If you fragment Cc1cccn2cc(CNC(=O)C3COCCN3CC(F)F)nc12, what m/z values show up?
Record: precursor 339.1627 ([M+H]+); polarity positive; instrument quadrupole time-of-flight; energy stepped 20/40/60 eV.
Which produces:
* 339.1632(67) [C16H21F2N4O2+]
* 162.1030(6) [C9H12N3+]
* 150.0731(100) [C6H10F2NO+]
* 145.0763(21) [C9H9N2+]
* 122.0780(15) [C5H10F2N+]
* 120.0624(12) [C5H8F2N+]
* 119.0608(4) [C7H7N2+]
* 94.0467(9) [C3H6F2N+]
Ion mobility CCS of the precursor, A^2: 175.9
